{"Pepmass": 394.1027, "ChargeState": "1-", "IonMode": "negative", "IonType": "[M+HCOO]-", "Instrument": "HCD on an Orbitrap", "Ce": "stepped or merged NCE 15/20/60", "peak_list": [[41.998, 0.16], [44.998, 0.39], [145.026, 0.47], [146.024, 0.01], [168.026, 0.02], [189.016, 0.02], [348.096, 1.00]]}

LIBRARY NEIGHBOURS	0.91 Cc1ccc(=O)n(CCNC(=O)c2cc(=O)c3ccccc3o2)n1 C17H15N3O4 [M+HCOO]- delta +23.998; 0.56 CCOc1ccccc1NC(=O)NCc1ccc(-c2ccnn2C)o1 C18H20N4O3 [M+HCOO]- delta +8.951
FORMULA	C17H14F3N3O2
PRECURSOR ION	C18H15F3N3O4-
RDBE	11
SMILES	Cn1nccc1-c1ccc(CNC(=O)c2ccccc2C(F)(F)F)o1
